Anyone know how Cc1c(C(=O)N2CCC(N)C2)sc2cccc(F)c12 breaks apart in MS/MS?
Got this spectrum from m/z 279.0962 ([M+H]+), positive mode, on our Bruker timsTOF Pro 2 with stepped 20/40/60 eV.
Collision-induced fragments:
101.0397:3 121.0457:3 133.0461:4 145.0119:12 165.0181:33[C9H6FS+] 193.0131:100[C10H6FOS+] 279.0971:12[C14H16FN2OS+]
